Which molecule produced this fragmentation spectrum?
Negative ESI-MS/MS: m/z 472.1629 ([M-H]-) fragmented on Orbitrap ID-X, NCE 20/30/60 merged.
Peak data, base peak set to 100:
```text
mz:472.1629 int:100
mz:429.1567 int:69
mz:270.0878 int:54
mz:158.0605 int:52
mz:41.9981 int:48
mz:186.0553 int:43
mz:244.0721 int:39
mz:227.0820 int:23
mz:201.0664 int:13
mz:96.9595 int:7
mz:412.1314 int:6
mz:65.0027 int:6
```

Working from [M-H]-: M = 472.1629 + 1.0073 = 473.1702 Da.
Candidates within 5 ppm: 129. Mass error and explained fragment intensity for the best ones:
C17H25ClFN9O4 -0.1 ppm, 98%
C18H28F4N3O5P -0.2 ppm, 98%
C25H23N5O5 +0.5 ppm, 98%
C17H24F5N5O5 +0.9 ppm, 98%
C19H29Cl2N7O3 -1.5 ppm, 98%
Fragment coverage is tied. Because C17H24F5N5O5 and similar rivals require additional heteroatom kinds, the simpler C25H23N5O5 is chosen (+0.5 ppm; RDBE 17).
So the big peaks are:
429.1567 C24H21N4O4-, loss of isocyanic acid (CHNO)
412.1314 C24H18N3O4-, loss of CH4N2O
270.0878 C14H12N3O3-, loss of C11H10N2O2
244.0721 C12H10N3O3-, loss of C13H12N2O2
227.0820 C13H11N2O2-, loss of C12H11N3O3
201.0664 C11H9N2O2-, loss of C14H13N3O3
186.0553 C11H8NO2-, loss of C14H14N4O3
158.0605 C10H8NO-, loss of C15H14N4O4
41.9981 CNO-, loss of C24H22N4O4; cyanate
With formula C25H23N5O5, the structure that explains the spectrum is Cc1cc(-c2cc(C(=O)NCc3cccc(C4(C)NC(=O)NC4=O)c3)c3c(C)noc3n2)c(C)o1.
